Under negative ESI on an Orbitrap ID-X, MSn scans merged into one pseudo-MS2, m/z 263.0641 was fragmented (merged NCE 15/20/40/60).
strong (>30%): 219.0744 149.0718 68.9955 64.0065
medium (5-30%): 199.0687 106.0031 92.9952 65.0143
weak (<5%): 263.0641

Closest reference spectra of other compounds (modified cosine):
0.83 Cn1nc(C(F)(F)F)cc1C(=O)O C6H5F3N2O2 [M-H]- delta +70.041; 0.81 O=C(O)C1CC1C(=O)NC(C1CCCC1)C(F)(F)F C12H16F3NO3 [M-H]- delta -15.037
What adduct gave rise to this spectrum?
[M-H]-
Neutral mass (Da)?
264.0722
Deduce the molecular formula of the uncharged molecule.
C10H11F3N2O3
Loss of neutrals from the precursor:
CO2 (carbon dioxide) to 219.0744
Identify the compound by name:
1-(oxan-3-yl)-5-(trifluoromethyl)-1H-pyrazole-4-carboxylic acid
Deduced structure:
O=C(O)c1cnn(C2CCCOC2)c1C(F)(F)F
